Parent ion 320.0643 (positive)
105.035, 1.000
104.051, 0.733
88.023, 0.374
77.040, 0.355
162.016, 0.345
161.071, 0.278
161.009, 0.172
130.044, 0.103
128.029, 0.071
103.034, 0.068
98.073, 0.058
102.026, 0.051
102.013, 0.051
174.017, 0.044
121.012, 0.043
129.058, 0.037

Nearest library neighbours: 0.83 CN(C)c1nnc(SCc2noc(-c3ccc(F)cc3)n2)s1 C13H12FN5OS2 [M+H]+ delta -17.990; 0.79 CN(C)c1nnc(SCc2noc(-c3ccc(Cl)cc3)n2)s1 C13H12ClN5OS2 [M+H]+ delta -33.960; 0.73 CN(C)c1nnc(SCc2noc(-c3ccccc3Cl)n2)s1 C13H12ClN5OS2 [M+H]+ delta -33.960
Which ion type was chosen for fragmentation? [M+H]+
Monoisotopic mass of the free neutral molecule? 319.0562
Which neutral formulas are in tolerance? C13H13N5OS2 (+2.7 ppm), C9H10F5N3O4 (-6.7 ppm), C8H13F3N3O5P (+7.9 ppm); 76 CHNOPSFCl formulas within 10 ppm
So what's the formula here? C13H13N5OS2
Q: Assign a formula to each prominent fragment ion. 174.017 C5H8N3S2+; 162.016 C4H8N3S2+; 161.071 C9H9N2O+; 130.044 C4H8N3S+; 128.029 C4H6N3S+; 102.013 C2H4N3S+; 77.040 C6H5+
Proposed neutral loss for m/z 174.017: C8H6N2O
Inferred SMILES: CCNc1nnc(SCc2noc(-c3ccccc3)n2)s1
Instrument: Bruker timsTOF Pro 2
Energy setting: 40 eV
Collision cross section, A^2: 171.9
